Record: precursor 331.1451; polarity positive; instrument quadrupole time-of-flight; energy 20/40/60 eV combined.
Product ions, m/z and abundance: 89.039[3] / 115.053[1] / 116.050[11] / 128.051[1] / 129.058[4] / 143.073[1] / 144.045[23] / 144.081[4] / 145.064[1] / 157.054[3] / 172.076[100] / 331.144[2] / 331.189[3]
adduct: [M+H-NH3]+
formula: C21H21N3O2
smiles: CCn1cc(C(=O)N2Cc3ccccc3CC2C(N)=O)c2ccccc21
name: 2-(1-ethyl-1H-indole-3-carbonyl)-1,2,3,4-tetrahydroisoquinoline-3-carboxamide
